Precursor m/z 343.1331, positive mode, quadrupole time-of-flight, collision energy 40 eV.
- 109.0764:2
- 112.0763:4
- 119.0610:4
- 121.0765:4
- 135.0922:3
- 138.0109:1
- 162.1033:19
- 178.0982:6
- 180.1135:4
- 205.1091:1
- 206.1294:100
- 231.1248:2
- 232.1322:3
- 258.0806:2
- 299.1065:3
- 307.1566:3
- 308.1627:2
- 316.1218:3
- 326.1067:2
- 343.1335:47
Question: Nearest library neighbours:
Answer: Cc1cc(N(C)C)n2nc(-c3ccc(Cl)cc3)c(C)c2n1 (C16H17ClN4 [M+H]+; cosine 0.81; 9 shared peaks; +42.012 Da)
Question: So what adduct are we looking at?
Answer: [M+H]+
Question: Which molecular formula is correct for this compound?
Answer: C18H19ClN4O
Question: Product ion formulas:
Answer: 307.1566 C18H19N4O+; 232.1322 C12H16N4O+
Question: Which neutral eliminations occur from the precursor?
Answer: ClH (hydrogen chloride) to 307.1566
Question: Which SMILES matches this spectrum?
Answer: Cc1cc(N2CCOCC2)n2nc(-c3ccc(Cl)cc3)c(C)c2n1
